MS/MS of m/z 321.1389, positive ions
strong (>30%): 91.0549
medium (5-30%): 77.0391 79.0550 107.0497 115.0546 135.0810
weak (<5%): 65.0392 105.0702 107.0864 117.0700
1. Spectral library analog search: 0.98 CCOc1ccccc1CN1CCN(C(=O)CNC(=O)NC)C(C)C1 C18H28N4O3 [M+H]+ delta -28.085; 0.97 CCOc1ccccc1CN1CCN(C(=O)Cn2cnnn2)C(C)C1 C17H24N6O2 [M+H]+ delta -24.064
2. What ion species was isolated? [M+H]+
3. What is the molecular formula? C15H20N4O2S
4. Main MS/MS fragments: 107.0497 C7H7O+; 91.0549 C7H7+; 77.0391 C6H5+
5. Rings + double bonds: 8
6. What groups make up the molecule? amide, tertiary amine, benzene ring
7. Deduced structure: CCOc1ccccc1CN(C)CC(=O)Nc1nnc(C)s1
8. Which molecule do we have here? 2-{[(2-ethoxyphenyl)methyl](methyl)amino}-N-(5-methyl-1,3,4-thiadiazol-2-yl)acetamide
9. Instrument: Bruker timsTOF Pro 2
10. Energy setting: 60 eV
11. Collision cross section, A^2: 175.0
